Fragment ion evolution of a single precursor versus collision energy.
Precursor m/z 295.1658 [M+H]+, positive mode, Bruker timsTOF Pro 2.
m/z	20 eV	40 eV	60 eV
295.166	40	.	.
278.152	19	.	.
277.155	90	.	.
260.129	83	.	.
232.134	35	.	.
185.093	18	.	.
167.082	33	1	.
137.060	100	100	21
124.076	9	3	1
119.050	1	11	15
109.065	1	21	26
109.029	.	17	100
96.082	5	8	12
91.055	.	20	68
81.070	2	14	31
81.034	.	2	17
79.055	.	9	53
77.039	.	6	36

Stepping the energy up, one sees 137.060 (C8H9O2+) lose its lead to 109.029 (C6H5O2+).
{"formula": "C15H22N2O4", "smiles": "CC(C)c1ccoc1C(=O)N1CCCC(O)(CC(N)=O)C1", "name": "2-{3-hydroxy-1-[3-(propan-2-yl)furan-2-carbonyl]piperidin-3-yl}acetamide"}
